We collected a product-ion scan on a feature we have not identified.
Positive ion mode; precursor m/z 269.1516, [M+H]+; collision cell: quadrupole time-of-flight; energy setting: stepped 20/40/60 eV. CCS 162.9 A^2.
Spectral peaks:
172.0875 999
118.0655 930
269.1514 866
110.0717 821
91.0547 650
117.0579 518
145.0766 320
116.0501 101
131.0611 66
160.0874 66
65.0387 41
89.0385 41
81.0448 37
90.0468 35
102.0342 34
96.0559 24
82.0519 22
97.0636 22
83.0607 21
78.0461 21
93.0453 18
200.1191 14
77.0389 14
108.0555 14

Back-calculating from [M+H]+, 269.1516 - 1.0073 yields a neutral mass of 268.1443 Da.
A 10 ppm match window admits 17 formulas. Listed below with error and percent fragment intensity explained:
C11H17FN6O -1.7 ppm, 79%
C14H16N6 +2.5 ppm, 99%
C13H21ClN4 -4.3 ppm, 66%
C13H20N2O4 +7.5 ppm, 48%
Looks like C14H16N6 is the answer: fragments fit, +2.5 ppm, RDBE 10.
My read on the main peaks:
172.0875 C10H10N3+, loss of C4H7N3
160.0874 C9H10N3+, loss of C5H7N3
118.0655 C8H8N+, loss of C6H9N5
117.0579 C8H7N+, loss of C6H10N5
116.0501 C8H6N+, loss of C6H11N5
110.0717 C5H8N3+, loss of C9H9N3
91.0547 C7H7+, loss of C7H10N6; benzyl/tropylium
This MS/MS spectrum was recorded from Cc1cc(CNc2ccn(C)n2)ccc1-n1cncn1, which has the formula C14H16N6.
